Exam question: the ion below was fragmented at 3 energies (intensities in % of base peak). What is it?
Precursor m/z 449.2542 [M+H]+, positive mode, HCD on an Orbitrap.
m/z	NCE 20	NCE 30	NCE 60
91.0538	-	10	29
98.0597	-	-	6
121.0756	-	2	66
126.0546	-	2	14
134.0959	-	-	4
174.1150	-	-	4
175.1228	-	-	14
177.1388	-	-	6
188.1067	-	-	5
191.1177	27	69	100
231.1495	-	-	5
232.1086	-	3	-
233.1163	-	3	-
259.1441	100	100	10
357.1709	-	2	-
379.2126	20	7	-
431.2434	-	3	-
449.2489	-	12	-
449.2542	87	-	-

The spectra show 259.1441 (C15H19N2O2+) as the strongest signal at low energy, with 191.1177 (C11H15N2O+) taking its place at high energy.
fragments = 379.2126 C22H27N4O2+, 259.1441 C15H19N2O2+, 191.1177 C11H15N2O+, 175.1228 C11H15N2+, 126.0546 C6H8NO2+, 121.0756 C7H9N2+, 91.0538 C7H7+
formula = C26H32N4O3
smiles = Cc1cccc(N2CCN(C(=O)C3CC(=O)N(c4cccc(NC(=O)C(C)C)c4)C3)CC2)c1
name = 2-METHYL-N-(3-{4-[4-(3-METHYLPHENYL)PIPERAZINE-1-CARBONYL]-2-OXOPYRROLIDIN-1-YL}PHENYL)PROPANAMIDE
